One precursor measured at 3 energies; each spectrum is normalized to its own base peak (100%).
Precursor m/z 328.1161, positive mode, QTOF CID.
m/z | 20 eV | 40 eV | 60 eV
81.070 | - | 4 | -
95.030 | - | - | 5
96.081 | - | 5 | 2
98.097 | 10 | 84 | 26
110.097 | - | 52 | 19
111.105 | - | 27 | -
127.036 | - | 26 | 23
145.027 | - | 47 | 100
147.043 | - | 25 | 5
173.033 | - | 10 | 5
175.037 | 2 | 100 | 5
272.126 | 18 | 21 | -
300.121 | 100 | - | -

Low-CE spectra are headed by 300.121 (C15H17F3NO2+); high-CE spectra are headed by 145.027 (C7H4F3+).
ADDUCT	[M+H-NH3]+
FRAGMENTS	300.121 C15H17F3NO2+, 272.126 C14H17F3NO+, 175.037 C8H6F3O+, 147.043 C7H6F3+, 145.027 C7H4F3+, 111.105 C7H13N+, 110.097 C7H12N+, 98.097 C6H12N+
FORMULA	C16H19F3N2O3
SMILES	CN(C(=O)COc1cccc(C(F)(F)F)c1)C1(C(N)=O)CCCC1
